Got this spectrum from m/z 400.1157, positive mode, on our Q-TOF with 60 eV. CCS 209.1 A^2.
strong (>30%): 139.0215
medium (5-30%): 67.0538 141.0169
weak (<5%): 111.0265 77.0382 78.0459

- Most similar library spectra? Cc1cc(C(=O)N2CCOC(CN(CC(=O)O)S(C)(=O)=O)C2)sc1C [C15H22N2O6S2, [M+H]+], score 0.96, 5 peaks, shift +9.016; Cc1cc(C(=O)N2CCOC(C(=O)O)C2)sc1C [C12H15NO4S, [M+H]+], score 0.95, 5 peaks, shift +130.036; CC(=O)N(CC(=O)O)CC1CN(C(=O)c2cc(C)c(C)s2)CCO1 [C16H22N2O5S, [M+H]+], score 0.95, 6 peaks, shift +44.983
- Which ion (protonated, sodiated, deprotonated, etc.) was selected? [M+H]+
- What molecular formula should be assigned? C20H21N3O2S2
- What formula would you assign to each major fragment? 139.0215 C7H7OS+, 111.0265 C6H7S+
- Top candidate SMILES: CC(=O)NC(C)c1ccc(-c2csc(NC(=O)c3cc(C)c(C)s3)n2)cc1
